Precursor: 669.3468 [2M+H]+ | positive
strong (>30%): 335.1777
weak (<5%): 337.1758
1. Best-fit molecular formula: C18H23FN2O3
2. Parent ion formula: C36H47F2N4O6+
3. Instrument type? Bruker timsTOF Pro 2
4. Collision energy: 20 eV
5. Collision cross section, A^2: 252.8
